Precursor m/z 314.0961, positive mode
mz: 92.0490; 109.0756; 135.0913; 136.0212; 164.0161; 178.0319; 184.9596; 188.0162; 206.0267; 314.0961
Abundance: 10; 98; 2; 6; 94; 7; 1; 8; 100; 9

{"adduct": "[M+H]+", "neutral_mass": "313.0885", "formula": "C16H15N3O2S", "fragments": "206.0267 C10H8NO2S+; 164.0161 C8H6NOS+; 109.0756 C6H9N2+", "name": "2-(3-oxo-3,4-dihydro-2H-1,4-benzothiazin-2-yl)-N-(3-pyridinylmethyl)acetamide", "smiles": "N(Cc1cccnc1)C(=O)CC1Sc2ccccc2NC1=O", "instrument": "Orbitrap ID-X", "collision_energy": "NCE 30"}
